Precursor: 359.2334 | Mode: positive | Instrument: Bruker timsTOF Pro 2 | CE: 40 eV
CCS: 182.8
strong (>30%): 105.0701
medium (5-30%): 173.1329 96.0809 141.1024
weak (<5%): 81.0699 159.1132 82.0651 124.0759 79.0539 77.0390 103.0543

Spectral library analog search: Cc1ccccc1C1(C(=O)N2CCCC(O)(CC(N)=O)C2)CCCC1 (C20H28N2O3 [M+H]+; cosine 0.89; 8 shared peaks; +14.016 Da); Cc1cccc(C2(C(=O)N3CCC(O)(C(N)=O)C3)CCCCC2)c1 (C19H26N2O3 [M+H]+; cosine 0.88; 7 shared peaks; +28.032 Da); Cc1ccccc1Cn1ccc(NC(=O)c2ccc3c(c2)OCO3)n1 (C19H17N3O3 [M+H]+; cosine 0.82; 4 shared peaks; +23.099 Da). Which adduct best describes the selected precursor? [M+H]+. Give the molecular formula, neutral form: C21H30N2O3. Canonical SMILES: Cc1ccccc1C1(C(=O)N2CCCC(O)(CC(N)=O)C2)CCCCC1.
